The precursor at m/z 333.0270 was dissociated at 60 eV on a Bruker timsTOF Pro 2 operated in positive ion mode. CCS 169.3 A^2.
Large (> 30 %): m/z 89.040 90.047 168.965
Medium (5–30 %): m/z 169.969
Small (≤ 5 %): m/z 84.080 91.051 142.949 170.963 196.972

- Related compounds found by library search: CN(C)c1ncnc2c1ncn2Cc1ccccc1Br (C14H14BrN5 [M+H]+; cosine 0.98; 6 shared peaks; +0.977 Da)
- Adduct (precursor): [M+H]+
- So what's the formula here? C12H17BrN2O2S
- Which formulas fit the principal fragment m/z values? 168.965 C7H6Br+, 90.047 C7H6+, 89.040 C7H5+
- SMILES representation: Cc1ccc(Br)cc1S(=O)(=O)N1CCCC(N)C1
- What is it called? 1-(5-bromo-2-methylbenzenesulfonyl)piperidin-3-amine
